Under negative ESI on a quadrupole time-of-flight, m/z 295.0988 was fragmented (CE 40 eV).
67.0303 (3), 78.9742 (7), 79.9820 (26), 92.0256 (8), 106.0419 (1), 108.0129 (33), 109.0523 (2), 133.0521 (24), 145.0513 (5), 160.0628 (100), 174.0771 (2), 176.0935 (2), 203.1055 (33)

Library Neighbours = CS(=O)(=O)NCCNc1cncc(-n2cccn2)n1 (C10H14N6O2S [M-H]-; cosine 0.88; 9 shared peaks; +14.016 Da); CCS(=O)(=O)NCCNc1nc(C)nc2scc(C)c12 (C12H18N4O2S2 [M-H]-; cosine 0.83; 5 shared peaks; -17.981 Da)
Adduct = [M-H]-
Candidate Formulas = C11H13F5N4 (+0.1 ppm), C11H16N6O2S (+1.8 ppm), C18H17ClN2 (-6.6 ppm), C15H20O4S (-7.3 ppm); 39 CHNOPSFCl formulas within 10 ppm
Formula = C11H16N6O2S
Smiles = CCS(=O)(=O)NCCNc1cncc(-n2cccn2)n1
